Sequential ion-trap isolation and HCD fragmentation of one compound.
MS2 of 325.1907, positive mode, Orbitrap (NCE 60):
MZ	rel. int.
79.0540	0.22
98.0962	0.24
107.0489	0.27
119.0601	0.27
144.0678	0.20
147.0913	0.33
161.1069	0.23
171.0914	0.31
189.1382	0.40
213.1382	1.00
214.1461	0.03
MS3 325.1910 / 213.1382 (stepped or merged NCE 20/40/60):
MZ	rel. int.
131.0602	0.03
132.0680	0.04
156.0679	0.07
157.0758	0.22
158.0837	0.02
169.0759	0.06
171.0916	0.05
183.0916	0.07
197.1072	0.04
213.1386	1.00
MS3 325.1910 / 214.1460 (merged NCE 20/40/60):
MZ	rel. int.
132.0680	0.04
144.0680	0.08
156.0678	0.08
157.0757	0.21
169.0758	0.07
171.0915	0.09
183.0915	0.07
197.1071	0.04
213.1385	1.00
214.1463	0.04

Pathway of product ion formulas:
C20H25N2O2+, minus C6H8O2 gives C14H17N2+
C20H25N2O2+, minus C6H7O2 gives C14H18N2+
1. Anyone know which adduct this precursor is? [M+H]+
2. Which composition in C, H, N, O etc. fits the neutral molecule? C20H24N2O2
3. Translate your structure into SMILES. CC1CCN(c2ccccc2NC(=O)COc2ccccc2)CC1
